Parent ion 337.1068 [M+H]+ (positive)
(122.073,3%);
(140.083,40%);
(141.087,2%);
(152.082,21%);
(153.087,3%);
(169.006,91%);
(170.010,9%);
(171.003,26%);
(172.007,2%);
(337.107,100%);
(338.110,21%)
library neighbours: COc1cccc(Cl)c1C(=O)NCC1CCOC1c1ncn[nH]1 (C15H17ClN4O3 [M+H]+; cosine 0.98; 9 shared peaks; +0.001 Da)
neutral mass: 336.0989
candidate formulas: C20H16O5 (-0.7 ppm), C15H17ClN4O3 (+1.8 ppm), C10H22F2N2O4S2 (+1.8 ppm), C15H19F3O3S (-3.5 ppm), C12H17FN2O8 (+7.8 ppm); 92 CHNOPSFCl formulas within 10 ppm
formula: C15H17ClN4O3
fragments: 169.006 C8H6ClO2+; 152.082 C7H10N3O+; 140.083 C6H10N3O+
smiles: N(CC1CCOC1c1ncn[nH]1)C(=O)c1ccc(Cl)cc1OC
instrument: Bruker timsTOF Pro 2
collision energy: 20 eV
ccs: 179.0
